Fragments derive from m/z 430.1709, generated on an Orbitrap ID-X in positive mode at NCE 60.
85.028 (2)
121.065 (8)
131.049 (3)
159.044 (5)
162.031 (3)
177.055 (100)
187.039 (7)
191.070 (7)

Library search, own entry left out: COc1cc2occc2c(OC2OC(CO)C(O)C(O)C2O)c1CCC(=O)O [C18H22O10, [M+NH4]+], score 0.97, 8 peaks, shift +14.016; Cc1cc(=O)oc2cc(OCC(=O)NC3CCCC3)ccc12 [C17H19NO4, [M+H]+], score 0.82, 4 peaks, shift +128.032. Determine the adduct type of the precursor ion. [M+NH4]+. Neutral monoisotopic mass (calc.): 412.1369. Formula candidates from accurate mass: C19H24O10 (+0.3 ppm), C10H21ClF4N8O3 (+2.3 ppm), C26H18F2N2O (-4.0 ppm), C11H22F2N10OS2 (-4.1 ppm), C12H28Cl2F2N6OS (-4.8 ppm); 93 CHNOPSFCl formulas within 5 ppm. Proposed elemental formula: C19H24O10. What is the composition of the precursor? C19H28NO10+. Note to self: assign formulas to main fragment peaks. 191.070 C11H11O3+, 177.055 C10H9O3+, 121.065 C8H9O+. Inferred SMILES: COC(=O)CCc1cc2ccoc2c(OC)c1OC1OC(CO)C(O)C(O)C1O. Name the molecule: Cnidioside B methyl ester.
